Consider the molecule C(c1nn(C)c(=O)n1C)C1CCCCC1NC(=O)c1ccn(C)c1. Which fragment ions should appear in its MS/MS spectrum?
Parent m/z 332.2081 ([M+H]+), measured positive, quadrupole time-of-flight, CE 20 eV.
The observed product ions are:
strong (>30%): 108.0452 [C6H6NO+] 332.2091 [C17H26N5O2+]
medium (5-30%): 208.1455 [C11H18N3O+] 251.1511 [C12H19N4O2+]
